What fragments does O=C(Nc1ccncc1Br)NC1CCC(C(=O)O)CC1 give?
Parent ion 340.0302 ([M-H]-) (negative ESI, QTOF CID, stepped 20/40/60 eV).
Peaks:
- Dominant [over 30%]: 170.957
- Intermediate [5 to 30%]: 78.918, 91.030, 168.067, 340.031
